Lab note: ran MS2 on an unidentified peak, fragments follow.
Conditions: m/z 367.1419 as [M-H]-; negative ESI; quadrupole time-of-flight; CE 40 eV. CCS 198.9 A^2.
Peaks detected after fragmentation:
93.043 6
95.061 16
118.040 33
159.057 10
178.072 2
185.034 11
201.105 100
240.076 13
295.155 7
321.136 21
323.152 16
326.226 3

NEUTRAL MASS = 368.1485
PRECURSOR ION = C19H19N4O4-
FRAGMENTS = 321.136 C18H17N4O2-, 201.105 C12H13N2O-, 118.040 C6H4N3-
NEUTRAL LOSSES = CH2O2 (formic acid (or H2O + CO)) to 321.136
FORMULA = C19H20N4O4
RDBE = 12
GROUPS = carboxylic acid, amide, benzene ring, piperidine, pyrimidine
SMILES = Cc1nccc(C(=O)Nc2cccc(C(=O)N3CCCCC3C(=O)O)c2)n1
